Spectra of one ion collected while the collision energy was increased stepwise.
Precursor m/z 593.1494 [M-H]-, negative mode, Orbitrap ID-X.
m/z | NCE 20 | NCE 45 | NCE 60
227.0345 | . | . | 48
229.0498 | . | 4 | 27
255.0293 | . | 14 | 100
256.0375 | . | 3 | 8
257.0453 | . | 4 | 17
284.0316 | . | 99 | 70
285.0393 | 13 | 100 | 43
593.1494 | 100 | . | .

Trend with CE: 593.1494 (C27H29O15-) dominant early, 255.0293 (C14H7O5-) dominant late.
{"fragments": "285.0393 C15H9O6-, 284.0316 C15H8O6-, 257.0453 C14H9O5-, 255.0293 C14H7O5-", "formula": "C27H30O15", "class": "Flavonoid glycosides", "name": "Nicotiflorin", "smiles": "CC1OC(OCC2OC(Oc3c(-c4ccc(O)cc4)oc4cc(O)cc(O)c4c3=O)C(O)C(O)C2O)C(O)C(O)C1O", "reported_from": "Ginkgo biloba, Camellia sinensis, Prunus avium and 135 more"}
